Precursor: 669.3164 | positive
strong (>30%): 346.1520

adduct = [2M+Na]+
neutral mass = 323.1634
formula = C19H21N3O2
fragments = 346.1520 C19H21N3NaO2+
instrument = Bruker timsTOF Pro 2
collision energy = 60 eV
ccs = 266.4
